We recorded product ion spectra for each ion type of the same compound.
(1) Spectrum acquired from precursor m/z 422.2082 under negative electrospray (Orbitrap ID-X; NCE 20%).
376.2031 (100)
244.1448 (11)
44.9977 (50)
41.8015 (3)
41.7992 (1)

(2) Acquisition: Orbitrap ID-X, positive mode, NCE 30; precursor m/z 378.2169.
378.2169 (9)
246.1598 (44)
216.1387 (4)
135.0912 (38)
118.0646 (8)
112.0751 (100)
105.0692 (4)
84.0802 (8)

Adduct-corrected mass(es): 377.2100 from 422.2082 as [M+HCOO]-; 377.2096 from 378.2169 as [M+H]+.
Formula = C23H27N3O2
Fragments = from the [M+HCOO]- precursor, 376.2031 C23H26N3O2-; 244.1448 C14H18N3O-
Smiles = O=C(NC1CC1c1cccnc1)C1CCN(C(=O)CCc2ccccc2)CC1
